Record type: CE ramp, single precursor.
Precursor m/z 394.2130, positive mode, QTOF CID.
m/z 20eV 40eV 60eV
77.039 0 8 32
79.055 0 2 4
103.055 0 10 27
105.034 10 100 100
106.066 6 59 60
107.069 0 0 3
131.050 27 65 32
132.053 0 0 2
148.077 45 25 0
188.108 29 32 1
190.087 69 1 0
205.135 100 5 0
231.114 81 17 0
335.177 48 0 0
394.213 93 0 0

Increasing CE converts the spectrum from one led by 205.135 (C12H17N2O+) to one led by 105.034 (C7H5O+).
Which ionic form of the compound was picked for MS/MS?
[M+H]+
Main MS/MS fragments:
335.177 C21H23N2O2+, 231.114 C13H15N2O2+, 205.135 C12H17N2O+, 190.087 C11H12NO2+, 188.108 C12H14NO+, 148.077 C9H10NO+, 131.050 C9H7O+, 106.066 C7H8N+
Chemical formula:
C23H27N3O3
Identify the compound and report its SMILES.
CC(=O)NC(CC(=O)NC1CCN(C(=O)c2ccccc2)CC1)c1ccccc1
